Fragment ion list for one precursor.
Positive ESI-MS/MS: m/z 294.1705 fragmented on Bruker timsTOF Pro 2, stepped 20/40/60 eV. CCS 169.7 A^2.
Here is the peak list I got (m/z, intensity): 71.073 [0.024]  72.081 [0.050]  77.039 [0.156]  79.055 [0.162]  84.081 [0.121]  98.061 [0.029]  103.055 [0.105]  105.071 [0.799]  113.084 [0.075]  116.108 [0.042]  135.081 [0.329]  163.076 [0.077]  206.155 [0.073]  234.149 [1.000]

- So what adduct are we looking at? [M+H]+
- Exact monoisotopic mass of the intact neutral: 293.1627
- Calculated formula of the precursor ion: C16H24NO4+
- What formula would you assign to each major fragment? 234.149 C14H20NO2+, 163.076 C10H11O2+, 135.081 C9H11O+, 105.071 C8H9+, 103.055 C8H7+, 84.081 C5H10N+, 79.055 C6H7+, 77.039 C6H5+
- State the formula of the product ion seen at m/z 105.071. C8H9+
- The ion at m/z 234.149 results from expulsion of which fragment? C2H4O2
- Any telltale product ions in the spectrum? 77.039 = phenyl, 72.081 = valine immonium
- What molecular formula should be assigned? C16H23NO4
- Rings/DBs: 6
- Detected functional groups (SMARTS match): ester; amide; methoxy; benzene ring
- 2D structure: COC(=O)C(NC(=O)COc1c(C)cccc1C)C(C)C
